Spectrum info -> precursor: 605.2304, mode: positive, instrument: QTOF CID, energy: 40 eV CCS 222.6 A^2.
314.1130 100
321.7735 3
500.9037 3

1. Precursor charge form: [2M+Na]+
2. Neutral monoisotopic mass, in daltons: 291.1219
3. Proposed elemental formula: C14H17N3O4
4. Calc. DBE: 8
